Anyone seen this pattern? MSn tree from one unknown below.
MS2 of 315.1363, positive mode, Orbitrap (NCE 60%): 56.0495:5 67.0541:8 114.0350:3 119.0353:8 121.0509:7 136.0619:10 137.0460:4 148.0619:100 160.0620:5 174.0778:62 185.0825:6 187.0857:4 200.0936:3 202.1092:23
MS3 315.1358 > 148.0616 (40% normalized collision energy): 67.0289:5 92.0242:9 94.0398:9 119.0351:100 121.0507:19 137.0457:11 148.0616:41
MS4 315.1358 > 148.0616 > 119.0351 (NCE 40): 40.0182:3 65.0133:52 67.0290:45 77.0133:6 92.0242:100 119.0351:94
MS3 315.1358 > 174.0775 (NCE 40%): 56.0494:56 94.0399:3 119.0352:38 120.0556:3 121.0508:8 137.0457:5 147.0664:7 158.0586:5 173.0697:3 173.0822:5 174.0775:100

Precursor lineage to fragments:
C15H16FN6O+ -(C9H10FNO)-> C6H6N5+ -(CH3N)-> C5H3N4+
C15H16FN6O+ -(C7H8FNO)-> C8H8N5+
adduct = [M+H]+
formula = C15H15FN6O
smiles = Fc1ccc(OCC2CCN(c3ncnc4nc[nH]c34)C2)nc1
name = 6-(3-{[(5-fluoropyridin-2-yl)oxy]methyl}pyrrolidin-1-yl)-9H-purine
